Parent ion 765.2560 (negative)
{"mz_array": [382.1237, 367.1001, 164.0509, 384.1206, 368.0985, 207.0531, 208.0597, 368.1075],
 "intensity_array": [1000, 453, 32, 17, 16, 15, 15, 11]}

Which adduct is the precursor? [2M-H]-. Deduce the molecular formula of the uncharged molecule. C17H22FN3O4S. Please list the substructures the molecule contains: amide, methoxy, sulfonamide, benzene ring, indole, piperidine, aryl fluoride. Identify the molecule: 7-fluoro-N-[(1-methanesulfonylpiperidin-4-yl)methyl]-4-methoxy-1H-indole-2-carboxamide. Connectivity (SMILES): COc1ccc(F)c2[nH]c(C(=O)NCC3CCN(S(C)(=O)=O)CC3)cc12. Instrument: Bruker timsTOF Pro 2. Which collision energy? 60 eV. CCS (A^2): 268.5.
